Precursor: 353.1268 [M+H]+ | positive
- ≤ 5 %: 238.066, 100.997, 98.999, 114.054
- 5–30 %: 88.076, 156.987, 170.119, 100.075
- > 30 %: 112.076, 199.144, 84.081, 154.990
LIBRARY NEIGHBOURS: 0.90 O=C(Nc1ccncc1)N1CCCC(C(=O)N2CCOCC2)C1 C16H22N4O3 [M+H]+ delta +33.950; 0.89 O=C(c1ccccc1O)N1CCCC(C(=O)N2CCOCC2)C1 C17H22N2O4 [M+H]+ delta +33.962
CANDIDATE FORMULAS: C17H21ClN2O4 (+1.5 ppm), C15H20N4O4S (-2.8 ppm), C17H24Cl2F2O (+6.5 ppm), C12H23F3O6S (+7.9 ppm); 90 CHNOPSFCl formulas within 10 ppm
FORMULA: C17H21ClN2O4
PRECURSOR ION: C17H22ClN2O4+
FRAGMENTS: 199.144 C10H19N2O2+, 112.076 C6H10NO+, 84.081 C5H10N+
GROUPS: amide; phenol; benzene ring; piperidine; morpholine; aryl chloride
SMILES: C1CN(C(=O)C2CCCN(C(=O)c3c(O)cccc3Cl)C2)CCO1
INSTRUMENT: Bruker timsTOF Pro 2
COLLISION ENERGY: 40 eV
CCS: 177.2
